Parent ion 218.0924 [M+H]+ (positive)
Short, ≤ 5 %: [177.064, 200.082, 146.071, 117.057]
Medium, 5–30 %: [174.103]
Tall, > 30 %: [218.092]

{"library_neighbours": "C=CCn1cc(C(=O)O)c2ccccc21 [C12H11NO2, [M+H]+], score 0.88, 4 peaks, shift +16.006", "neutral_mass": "217.0851", "formula": "C11H11N3O2", "fragments": "174.103 C10H12N3+", "groups": "carboxylic acid; pyridine; pyrazole", "smiles": "n1(-c2ccccn2)ncc(C(=O)O)c1CC", "instrument": "Orbitrap ID-X", "collision_energy": "20% (normalized)"}
